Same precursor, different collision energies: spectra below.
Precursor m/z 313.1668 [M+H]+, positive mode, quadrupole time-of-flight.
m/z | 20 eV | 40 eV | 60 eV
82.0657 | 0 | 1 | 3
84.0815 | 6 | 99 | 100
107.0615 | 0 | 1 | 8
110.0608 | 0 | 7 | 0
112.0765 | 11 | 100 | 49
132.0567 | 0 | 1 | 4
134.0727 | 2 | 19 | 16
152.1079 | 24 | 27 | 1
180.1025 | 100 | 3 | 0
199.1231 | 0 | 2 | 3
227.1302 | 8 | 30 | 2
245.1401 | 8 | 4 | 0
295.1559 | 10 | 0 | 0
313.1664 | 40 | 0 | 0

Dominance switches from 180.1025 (C10H14NO2+) to 84.0815 (C5H10N+) across the collision energy range.
Fragments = 227.1302 C13H15N4+; 180.1025 C10H14NO2+; 152.1079 C9H14NO+; 134.0727 C7H8N3+; 112.0765 C6H10NO+; 84.0815 C5H10N+
Formula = C17H20N4O2
Smiles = O=C(Nc1ccc2[nH]ncc2c1)C1CCCN(C(=O)C2CC2)C1
